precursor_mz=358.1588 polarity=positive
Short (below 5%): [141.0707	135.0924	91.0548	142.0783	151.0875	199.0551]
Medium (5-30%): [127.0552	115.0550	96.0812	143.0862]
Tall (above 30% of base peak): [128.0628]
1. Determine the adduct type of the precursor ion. [M+H]+
2. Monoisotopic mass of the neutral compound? 357.1511
3. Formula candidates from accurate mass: C19H23N3O2S (+1.2 ppm), C13H26Cl2FN5O (+4.7 ppm), C11H22ClF2N7O2 (+6.6 ppm), C12H24FN3O8 (-9.0 ppm); 67 CHNOPSFCl formulas within 10 ppm
4. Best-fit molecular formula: C19H23N3O2S
5. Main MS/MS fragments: 143.0862 C11H11+, 141.0707 C11H9+, 128.0628 C10H8+, 127.0552 C10H7+, 115.0550 C9H7+
6. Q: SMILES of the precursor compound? CC1CCCc2nc(S(=O)(=O)NCC3C4Cc5ccccc5C34)cn21
7. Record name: N-({1H,1aH,6H,6aH-cyclopropa[a]inden-1-yl}methyl)-5-methyl-5H,6H,7H,8H-imidazo[1,2-a]pyridine-2-sulfonamide
8. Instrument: Bruker timsTOF Pro 2
9. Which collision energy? 60 eV
10. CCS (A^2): 179.7
